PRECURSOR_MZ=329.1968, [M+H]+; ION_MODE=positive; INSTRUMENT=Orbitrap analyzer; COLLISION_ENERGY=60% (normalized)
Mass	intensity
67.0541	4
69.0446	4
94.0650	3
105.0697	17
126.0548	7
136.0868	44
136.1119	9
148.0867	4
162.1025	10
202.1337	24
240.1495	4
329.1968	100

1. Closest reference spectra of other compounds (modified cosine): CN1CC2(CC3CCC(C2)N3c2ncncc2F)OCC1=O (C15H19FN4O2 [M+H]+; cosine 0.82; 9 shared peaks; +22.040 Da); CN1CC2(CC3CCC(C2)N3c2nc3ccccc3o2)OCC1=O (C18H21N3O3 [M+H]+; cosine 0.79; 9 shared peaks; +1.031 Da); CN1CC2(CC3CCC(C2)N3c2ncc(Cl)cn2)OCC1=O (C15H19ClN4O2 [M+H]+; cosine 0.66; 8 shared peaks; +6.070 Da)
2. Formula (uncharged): C18H24N4O2
3. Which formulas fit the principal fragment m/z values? 202.1337 C12H16N3+; 162.1025 C9H12N3+; 136.1119 C9H14N+; 136.0868 C7H10N3+; 105.0697 C8H9+
4. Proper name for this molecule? 8-(2-cyclopropylpyrimidin-4-yl)-4'-methyl-8-azaspiro[bicyclo[3.2.1]octane-3,2'-morpholin]-5'-one
5. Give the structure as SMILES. CN1CC2(CC3CCC(C2)N3c2ccnc(C3CC3)n2)OCC1=O
